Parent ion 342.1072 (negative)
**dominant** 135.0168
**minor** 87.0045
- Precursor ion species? [M-H]-
- Which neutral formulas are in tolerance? C10H22N3O8P (+0.1 ppm), C15H16F3N3O3 (+0.3 ppm), C20H19ClFNO (+1.6 ppm), C17H20ClF2NO2 (-1.7 ppm); 40 CHNOPSFCl formulas within 5 ppm
- Identify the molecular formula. C15H16F3N3O3
- Structure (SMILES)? COc1cc(OC)cc(C(=O)NCCn2ccc(C(F)(F)F)n2)c1
- Which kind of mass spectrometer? Orbitrap ID-X
- Energy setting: NCE 60%
